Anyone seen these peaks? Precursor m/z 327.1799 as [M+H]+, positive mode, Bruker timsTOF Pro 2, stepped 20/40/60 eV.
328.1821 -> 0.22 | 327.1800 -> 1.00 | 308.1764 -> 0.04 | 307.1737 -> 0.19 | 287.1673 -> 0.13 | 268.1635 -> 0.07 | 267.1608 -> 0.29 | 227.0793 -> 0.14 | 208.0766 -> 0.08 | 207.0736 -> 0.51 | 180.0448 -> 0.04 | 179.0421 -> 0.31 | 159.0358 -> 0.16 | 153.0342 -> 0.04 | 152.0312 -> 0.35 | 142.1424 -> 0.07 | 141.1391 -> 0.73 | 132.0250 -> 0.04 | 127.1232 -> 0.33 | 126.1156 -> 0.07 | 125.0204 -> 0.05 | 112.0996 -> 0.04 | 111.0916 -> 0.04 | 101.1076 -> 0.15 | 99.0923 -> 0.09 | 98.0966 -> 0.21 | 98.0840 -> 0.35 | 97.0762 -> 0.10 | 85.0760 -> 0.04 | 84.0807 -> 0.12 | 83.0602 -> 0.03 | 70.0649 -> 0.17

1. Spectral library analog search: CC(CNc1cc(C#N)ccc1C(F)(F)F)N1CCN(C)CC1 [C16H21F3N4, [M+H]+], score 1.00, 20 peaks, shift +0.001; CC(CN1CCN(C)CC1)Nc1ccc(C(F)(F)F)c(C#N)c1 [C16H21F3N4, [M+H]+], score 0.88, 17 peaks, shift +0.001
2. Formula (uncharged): C16H21F3N4
3. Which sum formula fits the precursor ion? C16H22F3N4+
4. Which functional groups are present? tertiary amine; aniline nitrogen; nitrile; benzene ring; piperazine; trifluoromethyl
5. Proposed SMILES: CC(CNc1ccc(C(F)(F)F)c(C#N)c1)N1CCN(C)CC1
